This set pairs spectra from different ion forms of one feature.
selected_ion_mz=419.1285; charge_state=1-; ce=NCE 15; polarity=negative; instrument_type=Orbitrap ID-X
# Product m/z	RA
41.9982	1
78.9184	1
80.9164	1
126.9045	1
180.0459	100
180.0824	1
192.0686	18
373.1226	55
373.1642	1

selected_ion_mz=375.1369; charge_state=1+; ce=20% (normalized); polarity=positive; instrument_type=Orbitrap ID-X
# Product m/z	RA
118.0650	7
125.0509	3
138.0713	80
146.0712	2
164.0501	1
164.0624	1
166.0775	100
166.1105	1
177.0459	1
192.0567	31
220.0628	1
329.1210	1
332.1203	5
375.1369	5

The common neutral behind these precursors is 374.1303 from 419.1285 as [M+HCOO]-, 374.1296 from 375.1369 as [M+H]+.
FORMULA	C17H16F2N6O2
FRAGMENTS	from the [M+H]+ precursor, 138.0713 C8H9FN+, 125.0509 C6H6FN2+, 118.0650 C8H8N+
SMILES	c1(F)ccc(NC(=O)NCC(O)c2ccc(F)cc2)cc1-n1nnnc1C
